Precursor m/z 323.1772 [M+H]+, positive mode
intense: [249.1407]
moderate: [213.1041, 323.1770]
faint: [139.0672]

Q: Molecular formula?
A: C17H23FN2O3
Q: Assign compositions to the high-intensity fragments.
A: 249.1407 C14H18FN2O+, 213.1041 C10H14FN2O2+
Q: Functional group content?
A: ester; amide; aniline nitrogen; benzene ring; aryl fluoride
Q: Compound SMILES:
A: CCOC(=O)CNc1ccc(F)c(NC(=O)C2CCCCC2)c1
Q: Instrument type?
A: Bruker timsTOF Pro 2
Q: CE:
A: 20 eV
Q: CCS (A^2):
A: 187.4
